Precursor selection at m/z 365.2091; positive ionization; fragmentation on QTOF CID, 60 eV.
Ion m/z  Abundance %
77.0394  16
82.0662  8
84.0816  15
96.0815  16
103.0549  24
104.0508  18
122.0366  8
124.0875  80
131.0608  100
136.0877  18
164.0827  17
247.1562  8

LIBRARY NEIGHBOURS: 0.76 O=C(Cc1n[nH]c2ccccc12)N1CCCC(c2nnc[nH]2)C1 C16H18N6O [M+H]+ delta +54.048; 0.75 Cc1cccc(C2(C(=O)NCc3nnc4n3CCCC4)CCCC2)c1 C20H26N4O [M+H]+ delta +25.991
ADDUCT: [M+H]+
CANDIDATE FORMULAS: C20H24N6O (+1.8 ppm), C20H32N2S2 (+3.1 ppm), C17H28N6OS (-7.4 ppm), C18H34Cl2N2O (-8.2 ppm), C14H28F4N2O4 (+9.1 ppm); 43 CHNOPSFCl formulas within 10 ppm
FORMULA: C20H24N6O
GROUPS: amide; benzene ring; piperidine; pyrazole
SMILES: O=C(Cn1cc2ccccc2n1)N1CCCCC1c1nnc2n1CCCC2
